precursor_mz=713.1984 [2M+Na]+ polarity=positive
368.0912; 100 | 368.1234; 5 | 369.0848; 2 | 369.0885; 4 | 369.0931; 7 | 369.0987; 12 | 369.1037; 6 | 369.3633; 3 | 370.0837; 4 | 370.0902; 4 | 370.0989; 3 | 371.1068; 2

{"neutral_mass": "345.1035", "formula": "C18H19NO4S", "instrument": "Bruker timsTOF Pro 2", "collision_energy": "40 eV", "ccs": "245.7"}
